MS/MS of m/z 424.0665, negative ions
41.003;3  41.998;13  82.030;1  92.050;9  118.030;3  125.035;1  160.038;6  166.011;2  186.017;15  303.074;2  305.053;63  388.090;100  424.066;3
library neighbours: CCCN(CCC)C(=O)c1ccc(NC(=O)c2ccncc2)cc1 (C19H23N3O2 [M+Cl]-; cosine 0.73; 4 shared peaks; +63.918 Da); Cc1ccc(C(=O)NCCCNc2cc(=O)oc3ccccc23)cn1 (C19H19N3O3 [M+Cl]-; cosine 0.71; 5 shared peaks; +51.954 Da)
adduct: [M+Cl]-
formula: C19H14F3N3O3
neutral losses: ClH (hydrogen chloride) to 388.090
groups: amide; benzene ring; trifluoromethyl
smiles: Cc1cc(C(=O)Nc2cccc(C(=O)Nc3cccc(C(F)(F)F)c3)c2)on1
instrument: Orbitrap ID-X, MSn scans merged into one pseudo-MS2
collision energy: merged NCE 15/20/40/60
